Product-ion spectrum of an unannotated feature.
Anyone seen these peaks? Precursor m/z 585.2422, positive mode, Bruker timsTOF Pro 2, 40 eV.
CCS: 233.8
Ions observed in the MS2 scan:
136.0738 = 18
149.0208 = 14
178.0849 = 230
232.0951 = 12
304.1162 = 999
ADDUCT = [2M+Na]+
NEUTRAL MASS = 281.1263
FORMULA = C14H19NO5
SMILES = Cc1ccc(C(=O)N(CCC(=O)O)CC2CCCO2)o1
